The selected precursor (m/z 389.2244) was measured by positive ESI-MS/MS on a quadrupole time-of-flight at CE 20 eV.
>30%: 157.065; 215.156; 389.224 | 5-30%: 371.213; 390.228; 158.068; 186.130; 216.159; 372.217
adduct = [M+H]+
candidate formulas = C24H33ClO2 (+0.6 ppm), C19H30F2N2O4 (-0.6 ppm), C22H29FN2O3 (+2.3 ppm), C20H31F3N2S (+2.9 ppm), C19H30F6O (-7.6 ppm); 66 CHNOPSFCl formulas within 10 ppm
formula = C22H29FN2O3
fragments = 371.213 C22H28FN2O2+, 215.156 C11H20FN2O+, 186.130 C10H17FNO+, 157.065 C11H9O+
smiles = CC(C)C(F)C(=O)NCC1(O)CCN(C(=O)c2ccc3c(c2)CCC=C3)CC1
